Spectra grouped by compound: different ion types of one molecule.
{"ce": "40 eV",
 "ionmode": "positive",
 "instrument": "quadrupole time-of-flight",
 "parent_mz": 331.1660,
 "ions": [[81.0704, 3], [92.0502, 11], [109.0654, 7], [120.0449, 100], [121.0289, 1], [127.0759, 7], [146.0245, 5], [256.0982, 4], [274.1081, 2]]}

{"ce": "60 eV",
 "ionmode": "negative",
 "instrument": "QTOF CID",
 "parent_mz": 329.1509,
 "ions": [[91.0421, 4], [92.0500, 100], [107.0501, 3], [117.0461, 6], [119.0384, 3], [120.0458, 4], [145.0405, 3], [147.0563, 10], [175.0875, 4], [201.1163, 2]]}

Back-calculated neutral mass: 330.1587 from 331.1660 as [M+H]+; 330.1582 from 329.1509 as [M-H]-.
Q: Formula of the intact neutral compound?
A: C18H22N2O4
Q: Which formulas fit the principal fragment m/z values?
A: from the [M+H]+ precursor, 146.0245 C8H4NO2+; 127.0759 C7H11O2+; 120.0449 C7H6NO+; 109.0654 C7H9O+; 92.0502 C6H6N+
Q: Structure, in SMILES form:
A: O=C(CC1(C(=O)O)CCCC1)Nc1ccc(C(=O)NC2CC2)cc1
Q: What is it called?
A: 1-({[4-(cyclopropylcarbamoyl)phenyl]carbamoyl}methyl)cyclopentane-1-carboxylic acid
